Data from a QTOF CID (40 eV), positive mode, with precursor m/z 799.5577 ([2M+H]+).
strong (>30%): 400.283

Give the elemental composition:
C21H33N7O
What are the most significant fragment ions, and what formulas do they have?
400.283 C21H34N7O+
RDBE:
9
